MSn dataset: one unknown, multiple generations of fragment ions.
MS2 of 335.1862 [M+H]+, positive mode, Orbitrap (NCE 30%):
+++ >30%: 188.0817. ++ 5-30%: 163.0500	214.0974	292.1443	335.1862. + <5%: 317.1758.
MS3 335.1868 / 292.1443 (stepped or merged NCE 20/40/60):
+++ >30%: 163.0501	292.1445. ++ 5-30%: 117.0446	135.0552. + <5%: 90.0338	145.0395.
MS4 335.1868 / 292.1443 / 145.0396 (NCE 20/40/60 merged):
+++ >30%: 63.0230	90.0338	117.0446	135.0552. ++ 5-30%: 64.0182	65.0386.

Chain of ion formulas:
C20H23N4O+, minus C2H5N gives C18H18N3O+, minus C10H13N gives C8H5N2O+
Formula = C20H22N4O
Name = 1-(2,5-DIMETHYLPHENYL)-4-{IMIDAZO[1,2-A]PYRIDINE-2-CARBONYL}PIPERAZINE
Smiles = Cc1ccc(C)c(N2CCN(C(=O)c3cn4ccccc4n3)CC2)c1
